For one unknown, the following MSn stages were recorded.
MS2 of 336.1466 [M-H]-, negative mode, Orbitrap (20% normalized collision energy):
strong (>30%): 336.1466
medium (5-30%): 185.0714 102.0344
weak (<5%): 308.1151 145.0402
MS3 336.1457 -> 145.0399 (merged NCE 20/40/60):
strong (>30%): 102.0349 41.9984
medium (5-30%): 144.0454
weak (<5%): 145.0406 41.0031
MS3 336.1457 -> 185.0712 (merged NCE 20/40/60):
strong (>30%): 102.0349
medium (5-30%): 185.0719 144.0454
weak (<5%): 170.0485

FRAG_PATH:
C18H18N5O2- -(C10H13N3O)-> C8H5N2O-
C18H18N5O2- -(C7H9N3O)-> C11H9N2O-
Neutral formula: C18H19N5O2. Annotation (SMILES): CCOc1nccnc1N1CCC(NC(=O)c2ccc(C#N)cc2)C1. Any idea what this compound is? 4-CYANO-N-[1-(3-ETHOXYPYRAZIN-2-YL)PYRROLIDIN-3-YL]BENZAMIDE.
